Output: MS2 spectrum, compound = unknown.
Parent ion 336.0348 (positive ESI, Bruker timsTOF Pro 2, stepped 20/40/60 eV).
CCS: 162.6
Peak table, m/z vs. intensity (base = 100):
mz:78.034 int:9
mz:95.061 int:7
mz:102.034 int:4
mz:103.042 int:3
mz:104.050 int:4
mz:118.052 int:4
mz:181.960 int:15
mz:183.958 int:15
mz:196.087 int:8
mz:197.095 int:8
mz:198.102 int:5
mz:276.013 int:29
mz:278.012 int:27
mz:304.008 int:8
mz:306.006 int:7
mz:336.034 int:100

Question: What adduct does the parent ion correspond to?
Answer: [M+H]+
Question: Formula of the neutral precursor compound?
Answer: C14H14BrN3O2
Question: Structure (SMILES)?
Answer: COC(=O)C1CCc2nnc(-c3ccccc3Br)n2C1
Question: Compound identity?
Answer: methyl 3-(2-bromophenyl)-5H,6H,7H,8H-[1,2,4]triazolo[4,3-a]pyridine-6-carboxylate
